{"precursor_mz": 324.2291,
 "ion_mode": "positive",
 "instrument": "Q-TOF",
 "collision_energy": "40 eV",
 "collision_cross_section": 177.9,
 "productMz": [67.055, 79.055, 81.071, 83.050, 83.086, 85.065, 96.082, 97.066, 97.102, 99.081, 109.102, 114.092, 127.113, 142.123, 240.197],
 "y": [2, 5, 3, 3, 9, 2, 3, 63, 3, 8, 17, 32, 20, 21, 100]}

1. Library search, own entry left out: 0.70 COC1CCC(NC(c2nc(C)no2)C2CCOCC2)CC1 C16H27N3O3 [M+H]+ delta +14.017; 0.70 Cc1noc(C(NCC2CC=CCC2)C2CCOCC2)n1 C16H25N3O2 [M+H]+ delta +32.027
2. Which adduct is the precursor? [M+H]+
3. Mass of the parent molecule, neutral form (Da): 323.2209
4. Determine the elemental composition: C17H29N3O3
5. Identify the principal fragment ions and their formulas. 240.197 C14H26NO2+, 142.123 C8H16NO+, 127.113 C8H15O+, 114.092 C6H12NO+, 109.102 C8H13+, 99.081 C6H11O+, 97.066 C6H9O+, 83.086 C6H11+
6. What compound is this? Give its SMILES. Cc1noc(C(NC(C)CC2CCOCC2)C2CCOCC2)n1
